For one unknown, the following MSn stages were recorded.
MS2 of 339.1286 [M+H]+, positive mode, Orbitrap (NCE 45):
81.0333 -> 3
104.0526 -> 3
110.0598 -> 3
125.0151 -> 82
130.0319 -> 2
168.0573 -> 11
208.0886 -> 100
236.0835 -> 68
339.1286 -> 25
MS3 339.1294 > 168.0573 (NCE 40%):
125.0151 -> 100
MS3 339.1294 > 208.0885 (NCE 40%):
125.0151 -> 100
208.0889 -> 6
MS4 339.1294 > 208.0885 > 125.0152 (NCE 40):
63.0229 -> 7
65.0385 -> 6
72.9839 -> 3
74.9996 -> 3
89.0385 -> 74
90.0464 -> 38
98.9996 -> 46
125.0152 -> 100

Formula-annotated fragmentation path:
C17H24ClN2OS+ -(C8H13NOS)-> C9H11ClN+
C17H24ClN2OS+ -(C5H9NOS)-> C12H15ClN+ -(C5H9N)-> C7H6Cl+
Formula	C17H23ClN2OS
Smiles	O=C(C1CCCN(Cc2ccccc2Cl)C1)N1CCSCC1
